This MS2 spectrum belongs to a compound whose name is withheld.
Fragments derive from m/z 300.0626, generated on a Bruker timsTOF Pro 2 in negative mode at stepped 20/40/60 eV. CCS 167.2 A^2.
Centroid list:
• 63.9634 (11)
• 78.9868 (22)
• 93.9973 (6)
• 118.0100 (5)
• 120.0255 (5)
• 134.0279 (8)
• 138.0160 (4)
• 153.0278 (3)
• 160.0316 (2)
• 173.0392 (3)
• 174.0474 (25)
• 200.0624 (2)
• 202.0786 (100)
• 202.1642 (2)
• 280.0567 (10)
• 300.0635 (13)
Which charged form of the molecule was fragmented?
[M-H]-
What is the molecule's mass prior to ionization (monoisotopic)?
301.0697
The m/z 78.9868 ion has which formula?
CH3O2S-
Write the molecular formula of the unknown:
C12H13F2N3O2S
Putative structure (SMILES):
CS(=O)(=O)NC1CCN(c2c(F)cc(C#N)cc2F)C1
